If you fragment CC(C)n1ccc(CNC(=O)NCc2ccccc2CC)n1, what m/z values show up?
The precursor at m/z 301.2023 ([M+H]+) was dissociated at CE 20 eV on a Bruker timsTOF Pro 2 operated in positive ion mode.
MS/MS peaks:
strong (>30%): 123.092
medium (5-30%): 81.045 119.086 140.119
weak (<5%): 166.098
